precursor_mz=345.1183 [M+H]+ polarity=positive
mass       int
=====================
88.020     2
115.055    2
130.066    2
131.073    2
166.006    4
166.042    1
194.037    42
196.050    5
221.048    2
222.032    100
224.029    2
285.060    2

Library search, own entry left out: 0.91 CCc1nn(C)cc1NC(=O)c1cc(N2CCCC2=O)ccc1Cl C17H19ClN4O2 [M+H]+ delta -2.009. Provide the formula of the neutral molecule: C16H19ClF2N2O2. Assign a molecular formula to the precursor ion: C16H20ClF2N2O2+. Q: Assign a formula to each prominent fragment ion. 222.032 C11H9ClNO2+; 194.037 C10H9ClNO+; 166.006 C8H5ClNO+. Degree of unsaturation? 7. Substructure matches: amide, lactam, benzene ring, aryl chloride. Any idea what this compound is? 2-chloro-N-(2,2-difluoroethyl)-5-(2-oxopyrrolidin-1-yl)-N-propylbenzamide. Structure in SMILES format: CCCN(CC(F)F)C(=O)c1cc(N2CCCC2=O)ccc1Cl. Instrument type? Bruker timsTOF Pro 2. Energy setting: 40 eV. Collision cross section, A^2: 174.8.
